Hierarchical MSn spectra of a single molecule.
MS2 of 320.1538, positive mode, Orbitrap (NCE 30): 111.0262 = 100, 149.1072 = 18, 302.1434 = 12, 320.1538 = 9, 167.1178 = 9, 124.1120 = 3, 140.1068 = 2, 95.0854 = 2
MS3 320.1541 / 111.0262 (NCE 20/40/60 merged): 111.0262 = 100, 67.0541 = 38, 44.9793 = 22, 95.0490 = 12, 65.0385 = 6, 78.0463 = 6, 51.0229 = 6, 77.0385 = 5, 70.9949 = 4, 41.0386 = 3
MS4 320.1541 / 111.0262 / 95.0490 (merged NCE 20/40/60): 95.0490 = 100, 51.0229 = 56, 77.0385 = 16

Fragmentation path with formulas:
C15H22N5OS+, minus C9H15N5O gives C6H7S+
adduct	[M+H]+
formula	C15H21N5OS
smiles	OC1CCC2CN(c3nnnn3CCc3cccs3)CC2C1
name	rac-(3aR,5R,7aS)-2-{1-[2-(thiophen-2-yl)ethyl]-1H-1,2,3,4-tetrazol-5-yl}-octahydro-1H-isoindol-5-ol
